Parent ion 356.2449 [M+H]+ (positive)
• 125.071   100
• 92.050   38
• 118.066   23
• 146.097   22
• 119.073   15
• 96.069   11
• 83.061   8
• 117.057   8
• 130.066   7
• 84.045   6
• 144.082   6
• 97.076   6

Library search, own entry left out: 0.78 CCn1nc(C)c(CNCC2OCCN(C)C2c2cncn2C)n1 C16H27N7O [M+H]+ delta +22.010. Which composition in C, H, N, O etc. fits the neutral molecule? C20H29N5O. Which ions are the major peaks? 125.071 C6H9N2O+; 118.066 C8H8N+; 92.050 C6H6N+. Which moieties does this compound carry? secondary amine; tertiary amine; pyridine; morpholine; imidazole. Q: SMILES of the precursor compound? CN1CCOC(CNC(c2cccnc2)C2CCC2)C1c1cncn1C. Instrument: Bruker timsTOF Pro 2. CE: 60 eV. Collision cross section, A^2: 180.3.
